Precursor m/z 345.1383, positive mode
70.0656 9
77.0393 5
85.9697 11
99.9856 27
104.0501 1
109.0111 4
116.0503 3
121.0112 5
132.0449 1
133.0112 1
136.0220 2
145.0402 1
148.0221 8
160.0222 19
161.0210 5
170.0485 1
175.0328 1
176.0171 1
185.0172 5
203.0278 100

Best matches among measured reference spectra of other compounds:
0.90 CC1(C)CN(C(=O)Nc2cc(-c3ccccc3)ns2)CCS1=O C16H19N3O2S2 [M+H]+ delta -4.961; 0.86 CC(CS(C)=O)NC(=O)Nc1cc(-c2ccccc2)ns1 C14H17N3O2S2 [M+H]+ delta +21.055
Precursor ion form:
[M+H]+
Formula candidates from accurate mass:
C17H20N4O2S (+0.9 ppm), C12H23F3N4S2 (-1.7 ppm), C9H25ClN8S2 (-6.4 ppm), C20H22FO2P (-9.1 ppm), C12H18ClFN8O (+9.9 ppm); 72 CHNOPSFCl formulas within 10 ppm
From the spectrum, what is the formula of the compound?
C17H20N4O2S
Looking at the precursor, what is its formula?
C17H21N4O2S+
Substructures:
amide, urea, benzene ring, pyrrolidine
Write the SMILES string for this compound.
CN(C)C(=O)C1CCCN1C(=O)Nc1cc(-c2ccccc2)ns1
Which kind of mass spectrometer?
Bruker timsTOF Pro 2
Collision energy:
60 eV
CCS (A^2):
184.1
